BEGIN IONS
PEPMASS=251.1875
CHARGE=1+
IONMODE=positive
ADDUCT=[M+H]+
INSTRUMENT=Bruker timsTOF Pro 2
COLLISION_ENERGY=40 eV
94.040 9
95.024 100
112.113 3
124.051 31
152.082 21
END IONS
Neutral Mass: 250.1794
Fragments: 152.082 C7H10N3O+, 124.051 C5H6N3O+, 95.024 C4H3N2O+
Formula: C13H22N4O
Rdbe: 5
Groups: amide; tertiary amine; piperidine; pyrazole
Smiles: C1CCN(CCCNC(=O)c2cc[nH]n2)CC1C
